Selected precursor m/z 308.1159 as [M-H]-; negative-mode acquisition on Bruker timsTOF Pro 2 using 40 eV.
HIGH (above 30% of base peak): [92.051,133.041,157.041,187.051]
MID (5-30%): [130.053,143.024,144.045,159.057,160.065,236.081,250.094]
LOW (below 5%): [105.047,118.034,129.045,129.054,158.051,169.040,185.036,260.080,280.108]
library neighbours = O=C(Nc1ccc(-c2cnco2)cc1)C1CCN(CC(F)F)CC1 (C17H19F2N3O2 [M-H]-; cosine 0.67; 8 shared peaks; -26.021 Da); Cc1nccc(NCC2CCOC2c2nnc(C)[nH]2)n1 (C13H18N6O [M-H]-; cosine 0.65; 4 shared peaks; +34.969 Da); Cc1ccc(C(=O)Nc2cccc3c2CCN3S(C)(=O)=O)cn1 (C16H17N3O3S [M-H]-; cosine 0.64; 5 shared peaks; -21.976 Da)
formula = C16H15N5O2
precursor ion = C16H14N5O2-
fragments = 159.057 C9H7N2O-, 157.041 C9H5N2O-, 133.041 C7H5N2O-, 129.045 C8H5N2-, 92.051 C6H6N-
rdbe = 12
smiles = Cc1cncc(C(=O)Nc2ccc(-n3cc(CO)nn3)cc2)c1
name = N-{4-[4-(hydroxymethyl)-1H-1,2,3-triazol-1-yl]phenyl}-5-methylpyridine-3-carboxamide
